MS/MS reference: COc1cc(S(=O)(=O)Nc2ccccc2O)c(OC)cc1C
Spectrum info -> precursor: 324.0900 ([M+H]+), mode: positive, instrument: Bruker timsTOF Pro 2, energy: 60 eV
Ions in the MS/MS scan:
+++ (30-100%) | 137.0602 [C8H9O2+], 109.0526 [C6H7NO+], 91.0547 [C7H7+], 80.0494 [C5H6N+], 77.0385 [C6H5+], 109.0650 [C7H9O+]
++ (5-30%) | 105.0344 [C7H5O+], 108.0446 [C6H6NO+], 78.0463 [C6H6+], 93.0326 [C6H5O+], 106.0413 [C7H6O+], 79.0545 [C6H7+]
CCS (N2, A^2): 173.4
